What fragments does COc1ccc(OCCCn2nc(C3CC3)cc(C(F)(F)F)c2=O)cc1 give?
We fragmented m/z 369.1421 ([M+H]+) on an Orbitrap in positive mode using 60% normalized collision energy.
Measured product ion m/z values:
120.044 [61] (C7H6NO+), 142.046 [30], 168.026 [34] (C8H4F2NO+), 170.041 [36] (C8H6F2NO+), 188.032 [27] (C8H5F3NO+), 189.040 [100] (C8H6F3NO+), 197.052 [27] (C9H7F2N2O+), 217.059 [51] (C9H8F3N2O+)
